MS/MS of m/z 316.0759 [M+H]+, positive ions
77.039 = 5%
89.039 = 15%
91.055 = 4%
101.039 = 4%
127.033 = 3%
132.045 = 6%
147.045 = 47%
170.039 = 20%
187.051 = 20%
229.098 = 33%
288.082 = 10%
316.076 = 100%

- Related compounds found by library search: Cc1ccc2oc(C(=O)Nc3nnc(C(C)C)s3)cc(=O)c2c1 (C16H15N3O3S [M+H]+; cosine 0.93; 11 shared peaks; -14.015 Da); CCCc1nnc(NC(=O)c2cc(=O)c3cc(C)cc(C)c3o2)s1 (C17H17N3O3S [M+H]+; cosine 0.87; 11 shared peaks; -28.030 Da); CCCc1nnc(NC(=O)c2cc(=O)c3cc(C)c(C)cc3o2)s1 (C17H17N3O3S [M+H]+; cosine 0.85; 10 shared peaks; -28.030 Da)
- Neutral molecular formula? C15H13N3O3S
- Major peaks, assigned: 288.082 C14H14N3O2S+, 170.039 C6H8N3OS+, 147.045 C9H7O2+
- Structure, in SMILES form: CC(C)c1nnc(NC(=O)c2cc(=O)c3ccccc3o2)s1
- Instrument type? Bruker timsTOF Pro 2
- Which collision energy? stepped 20/40/60 eV
- CCS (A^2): 254.1
